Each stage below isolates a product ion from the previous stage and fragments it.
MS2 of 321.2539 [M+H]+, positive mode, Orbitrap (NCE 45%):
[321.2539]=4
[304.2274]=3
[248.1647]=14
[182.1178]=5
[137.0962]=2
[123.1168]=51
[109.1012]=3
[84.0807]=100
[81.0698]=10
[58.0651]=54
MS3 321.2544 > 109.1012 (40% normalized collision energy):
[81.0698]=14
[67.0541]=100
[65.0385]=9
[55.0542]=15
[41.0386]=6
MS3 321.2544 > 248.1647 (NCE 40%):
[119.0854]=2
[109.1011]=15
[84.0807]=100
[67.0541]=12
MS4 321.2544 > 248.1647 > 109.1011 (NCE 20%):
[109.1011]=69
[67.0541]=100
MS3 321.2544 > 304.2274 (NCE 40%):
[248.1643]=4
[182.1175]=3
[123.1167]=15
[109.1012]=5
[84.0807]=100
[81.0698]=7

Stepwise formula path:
C19H33N2O2+ -(C11H20N2O2)-> C8H13+
C19H33N2O2+ -(C4H11N)-> C15H22NO2+ -(C7H9NO2)-> C8H13+
C19H33N2O2+ -(H3N)-> C19H30NO2+
FORMULA: C19H32N2O2
SMILES: CC1(C)CC(NC(=O)C2CC3CCCC(C2)C3=O)CC(C)(C)N1
